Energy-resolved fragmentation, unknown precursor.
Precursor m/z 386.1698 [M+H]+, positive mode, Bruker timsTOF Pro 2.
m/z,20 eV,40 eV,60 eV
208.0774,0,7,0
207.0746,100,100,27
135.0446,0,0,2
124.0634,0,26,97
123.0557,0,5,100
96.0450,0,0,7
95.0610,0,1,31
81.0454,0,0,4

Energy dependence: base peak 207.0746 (C8H10F3N2O+) at low CE -> 123.0557 (C6H7N2O+) at high CE.
FORMULA	C18H22F3N3O3
SMILES	CCN(Cc1ccc2c(c1)OCO2)Cc1c(C)nn(C)c1OCC(F)(F)F
